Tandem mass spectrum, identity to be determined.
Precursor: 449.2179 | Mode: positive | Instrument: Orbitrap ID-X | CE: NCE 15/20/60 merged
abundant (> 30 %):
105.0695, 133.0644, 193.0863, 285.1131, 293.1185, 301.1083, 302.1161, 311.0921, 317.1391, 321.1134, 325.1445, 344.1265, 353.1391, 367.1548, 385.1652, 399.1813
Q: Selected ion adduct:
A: [M+H]+
Q: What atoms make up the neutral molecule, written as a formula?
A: C24H32O8
Q: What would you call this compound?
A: Asatone
Q: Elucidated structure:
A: C=CCC1=CC2(OC)C(=O)C(OC)(OC)C1C1C(OC)(OC)C(=O)C(OC)=CC12CC=C
